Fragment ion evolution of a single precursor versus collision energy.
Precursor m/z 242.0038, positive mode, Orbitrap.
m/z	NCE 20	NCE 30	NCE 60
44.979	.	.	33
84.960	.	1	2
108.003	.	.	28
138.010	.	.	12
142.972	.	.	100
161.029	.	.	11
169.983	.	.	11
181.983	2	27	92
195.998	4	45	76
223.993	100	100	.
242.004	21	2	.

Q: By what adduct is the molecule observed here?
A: [M+H]+
Q: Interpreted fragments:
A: 223.993 C10H7ClNOS+, 195.998 C9H7ClNS+, 181.983 C8H5ClNS+, 169.983 C7H5ClNS+, 161.029 C9H7NS+
Q: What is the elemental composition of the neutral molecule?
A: C10H8ClNO2S
Q: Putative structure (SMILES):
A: O=C(O)CCc1nc2cc(Cl)ccc2s1
